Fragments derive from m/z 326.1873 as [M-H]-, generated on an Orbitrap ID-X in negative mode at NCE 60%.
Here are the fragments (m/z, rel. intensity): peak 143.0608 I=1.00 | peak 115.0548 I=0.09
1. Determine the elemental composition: C19H25N3O2
2. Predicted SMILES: CC(C)CC1CC(NC(=O)c2cn[nH]c2-c2ccccc2)CCO1
